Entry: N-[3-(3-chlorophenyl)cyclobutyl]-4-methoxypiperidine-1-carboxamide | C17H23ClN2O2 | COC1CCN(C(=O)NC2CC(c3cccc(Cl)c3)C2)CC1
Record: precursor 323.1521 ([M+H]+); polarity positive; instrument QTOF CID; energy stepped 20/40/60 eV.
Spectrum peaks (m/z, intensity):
- above 30% of base peak: 84.081 [C5H10N+],116.107 [C6H14NO+],142.087 [C7H12NO2+]
- 5-30%: 115.055 [C9H7+],125.016 [C7H6Cl+],129.071 [C10H9+],130.078 [C10H10+],323.153 [C17H24ClN2O2+]
- below 5%: 67.055 [C5H7+],70.066 [C4H8N+],82.065 [C5H8N+],114.055 [C5H8NO2+],127.054 [C10H7+],128.063 [C10H8+],165.047 [C10H10Cl+],291.127 [C16H20ClN2O+]
